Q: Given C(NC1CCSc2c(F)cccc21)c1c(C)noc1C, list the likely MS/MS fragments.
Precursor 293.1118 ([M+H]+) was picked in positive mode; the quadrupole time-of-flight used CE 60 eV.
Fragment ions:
152.011	6
147.025	8
135.061	10
134.054	100
133.046	72
103.055	10
74.018	6
